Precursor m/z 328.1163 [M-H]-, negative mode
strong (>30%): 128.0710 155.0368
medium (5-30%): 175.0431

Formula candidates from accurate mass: C16H18F3NO3 (-0.9 ppm), C19H17F2NO2 (+2.6 ppm), C13H28ClNO2S2 (-4.3 ppm); 27 CHNOPSFCl formulas within 5 ppm
Which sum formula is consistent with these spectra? C16H18F3NO3
Any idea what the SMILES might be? O=C(O)C1CCCN(C(=O)CC(c2ccccc2)C(F)(F)F)C1
MS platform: Orbitrap ID-X
Energy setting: 60% (normalized)
